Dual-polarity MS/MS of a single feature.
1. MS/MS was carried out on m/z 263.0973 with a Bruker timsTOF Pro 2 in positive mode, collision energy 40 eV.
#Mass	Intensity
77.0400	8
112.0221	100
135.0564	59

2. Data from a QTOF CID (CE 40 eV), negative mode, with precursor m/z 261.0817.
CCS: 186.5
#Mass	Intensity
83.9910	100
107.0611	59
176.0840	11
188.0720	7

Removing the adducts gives 262.0900 from 263.0973 as [M+H]+, 262.0890 from 261.0817 as [M-H]-.
Composition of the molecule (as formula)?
C12H14N4OS
Assigned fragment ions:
from the [M-H]- precursor, 176.0840 C9H10N3O-; 107.0611 C6H7N2-; 83.9910 C3H2NS-
Putative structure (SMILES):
[nH]1nc(C(=O)NC(C)c2nccs2)cc1C1CC1
Name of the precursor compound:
5-cyclopropyl-N-[(1S)-1-(1,3-thiazol-2-yl)ethyl]-1H-pyrazole-3-carboxamide
